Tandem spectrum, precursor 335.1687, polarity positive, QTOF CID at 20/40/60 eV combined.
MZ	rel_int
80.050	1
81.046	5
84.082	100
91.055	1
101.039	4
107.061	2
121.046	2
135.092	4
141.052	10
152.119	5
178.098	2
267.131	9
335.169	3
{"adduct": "[M+H]+", "formula": "C17H20F2N4O", "smiles": "CC(NC(=O)N1CCCCC1c1cn[nH]c1)c1cccc(F)c1F"}
